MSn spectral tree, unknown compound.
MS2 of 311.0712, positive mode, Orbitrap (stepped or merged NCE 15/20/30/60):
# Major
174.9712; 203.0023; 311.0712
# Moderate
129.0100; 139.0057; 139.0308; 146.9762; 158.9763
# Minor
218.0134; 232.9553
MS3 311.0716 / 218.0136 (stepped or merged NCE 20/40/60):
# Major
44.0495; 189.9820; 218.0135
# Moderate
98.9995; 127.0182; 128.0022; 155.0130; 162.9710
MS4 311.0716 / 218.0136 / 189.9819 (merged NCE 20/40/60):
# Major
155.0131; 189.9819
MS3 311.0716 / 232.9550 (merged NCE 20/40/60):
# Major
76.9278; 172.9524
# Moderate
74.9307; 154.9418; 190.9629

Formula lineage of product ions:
C15H17Cl2N2O+, minus C6H7N gives C9H10Cl2NO+, minus C2H4 gives C7H6Cl2NO+
Question: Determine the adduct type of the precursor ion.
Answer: [M+H]+
Question: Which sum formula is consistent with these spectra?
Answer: C15H16Cl2N2O
Question: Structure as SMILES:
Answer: CCOc1c(Cl)cc(Cl)cc1CNCc1cccnc1
